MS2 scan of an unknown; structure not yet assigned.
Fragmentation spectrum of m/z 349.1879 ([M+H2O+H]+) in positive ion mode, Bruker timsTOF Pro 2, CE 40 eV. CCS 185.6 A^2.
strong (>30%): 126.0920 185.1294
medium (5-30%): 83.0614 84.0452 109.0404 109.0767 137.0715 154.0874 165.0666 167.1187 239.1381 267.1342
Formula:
C17H22N4O3
Inferred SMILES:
Cc1cccc2nc(CNC(=O)CN3CCCCC(O)C3=O)cn12
